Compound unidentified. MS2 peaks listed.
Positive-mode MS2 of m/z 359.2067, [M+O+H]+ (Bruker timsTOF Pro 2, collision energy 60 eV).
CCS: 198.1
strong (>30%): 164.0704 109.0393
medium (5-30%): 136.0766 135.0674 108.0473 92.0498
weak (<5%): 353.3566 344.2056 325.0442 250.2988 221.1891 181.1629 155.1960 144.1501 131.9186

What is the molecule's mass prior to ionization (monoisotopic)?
342.2056
What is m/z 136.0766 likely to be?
C8H10NO+
Q: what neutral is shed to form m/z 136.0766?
C11H17N3O2
Which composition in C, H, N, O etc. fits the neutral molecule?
C19H26N4O2
How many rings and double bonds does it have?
9
Which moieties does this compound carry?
amide; pyridine; pyrazole
Inferred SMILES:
CCC(CC)n1ncc(C(=O)NC2CCOC2c2ccncc2)c1C
